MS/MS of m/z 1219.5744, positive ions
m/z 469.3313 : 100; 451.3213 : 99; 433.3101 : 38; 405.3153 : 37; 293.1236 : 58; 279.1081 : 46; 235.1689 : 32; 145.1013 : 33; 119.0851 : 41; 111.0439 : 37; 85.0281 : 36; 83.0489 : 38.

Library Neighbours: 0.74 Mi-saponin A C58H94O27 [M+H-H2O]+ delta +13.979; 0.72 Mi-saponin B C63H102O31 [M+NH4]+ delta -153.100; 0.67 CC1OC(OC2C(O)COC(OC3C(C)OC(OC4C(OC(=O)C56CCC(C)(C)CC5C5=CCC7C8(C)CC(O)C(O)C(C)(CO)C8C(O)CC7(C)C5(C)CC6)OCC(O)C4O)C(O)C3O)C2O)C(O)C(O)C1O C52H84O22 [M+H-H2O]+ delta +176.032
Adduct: [M+H-H2O]+
Formula: C58H92O28
Fragments: 293.1236 C12H21O8+, 279.1081 C11H19O8+, 83.0489 C5H7O+
Class: Prenol lipids / Terpene glycosides
Np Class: Terpenoids; Triterpenoids; Oleanane triterpenoids
Groups: carboxylic acid, ester, alcohol, glycoside
Smiles: C12(C)CCC3(C(=O)OC4OCC(O)C(O)C4OC4OC(C)C(OC5OCC(O)C(OC6OC(C)C(O)C(O)C6O)C5O)C(O)C4O)CCC(C)(C)CC3C1=CCC1C3(C)CC(O)C(OC4OC(C(=O)O)C(O)C(O)C4O)C(C)(CO)C3C(O)CC12C
Name: Butyroside C
Reported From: Mimusops laurifolia, Mimusops elengi
Instrument: Orbitrap ID-X
Collision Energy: stepped or merged NCE 15/20/60
